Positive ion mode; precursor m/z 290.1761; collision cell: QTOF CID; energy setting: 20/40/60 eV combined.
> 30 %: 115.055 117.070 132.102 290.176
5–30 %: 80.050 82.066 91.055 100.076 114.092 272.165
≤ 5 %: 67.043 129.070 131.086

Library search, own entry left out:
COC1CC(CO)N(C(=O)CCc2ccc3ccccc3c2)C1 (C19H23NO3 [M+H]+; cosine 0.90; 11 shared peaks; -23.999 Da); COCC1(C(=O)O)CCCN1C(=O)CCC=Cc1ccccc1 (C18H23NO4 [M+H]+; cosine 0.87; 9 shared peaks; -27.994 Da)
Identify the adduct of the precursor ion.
[M+H]+
Possible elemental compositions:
C17H23NO3 (+3.6 ppm), C7H21F2N7O3 (+4.9 ppm), C15H20FN5 (-5.0 ppm), C10H20FN7O2 (+8.9 ppm); 12 CHNOPSFCl formulas within 10 ppm
From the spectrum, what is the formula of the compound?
C17H23NO3
Main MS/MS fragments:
132.102 C6H14NO2+, 117.070 C9H9+, 115.055 C9H7+, 114.092 C6H12NO+, 91.055 C7H7+
Structure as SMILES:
COC1CC(CO)N(C(=O)CCC=Cc2ccccc2)C1
